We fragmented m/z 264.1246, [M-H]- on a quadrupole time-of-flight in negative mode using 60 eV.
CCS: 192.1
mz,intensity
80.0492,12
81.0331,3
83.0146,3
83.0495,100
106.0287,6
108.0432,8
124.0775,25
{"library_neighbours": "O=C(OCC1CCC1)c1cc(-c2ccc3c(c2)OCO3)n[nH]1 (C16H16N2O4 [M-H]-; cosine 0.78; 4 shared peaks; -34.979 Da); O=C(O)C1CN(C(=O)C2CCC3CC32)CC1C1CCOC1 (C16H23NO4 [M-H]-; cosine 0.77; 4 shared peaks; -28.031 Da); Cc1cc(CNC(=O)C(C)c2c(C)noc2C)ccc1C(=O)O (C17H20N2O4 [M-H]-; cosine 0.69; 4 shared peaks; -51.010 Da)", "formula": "C14H19NO4", "rdbe": "6", "groups": "carboxylic acid, amide, pyrrolidine", "smiles": "O=C(C1CC2CC2C1)N1CC2CCOC2(C(=O)O)C1", "name": "(3aRS,6aRS)-5-[(1R,3r,5S)-bicyclo[3.1.0]hexane-3-carbonyl]-hexahydro-2H-furo[2,3-c]pyrrole-6a-carboxylic acid"}
